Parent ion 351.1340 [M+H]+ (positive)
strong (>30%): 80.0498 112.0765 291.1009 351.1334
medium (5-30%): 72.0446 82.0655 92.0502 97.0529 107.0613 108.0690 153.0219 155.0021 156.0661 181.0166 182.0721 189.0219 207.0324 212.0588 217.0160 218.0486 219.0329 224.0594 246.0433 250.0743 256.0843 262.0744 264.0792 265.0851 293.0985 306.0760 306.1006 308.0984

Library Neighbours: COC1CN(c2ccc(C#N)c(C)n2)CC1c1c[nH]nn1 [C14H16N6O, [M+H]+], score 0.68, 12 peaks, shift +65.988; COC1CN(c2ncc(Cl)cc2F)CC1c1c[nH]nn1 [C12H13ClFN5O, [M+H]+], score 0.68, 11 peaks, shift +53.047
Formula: C15H19ClN6O2
Precursor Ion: C15H20ClN6O2+
Fragments: 262.0744 C13H13ClN3O+, 82.0655 C5H8N+, 80.0498 C5H6N+
Smiles: CN(C)C(=O)c1cnc(N2CC(OC)C(c3c[nH]nn3)C2)c(Cl)c1
Instrument: Bruker timsTOF Pro 2
Collision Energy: stepped 20/40/60 eV
Ccs: 183.3
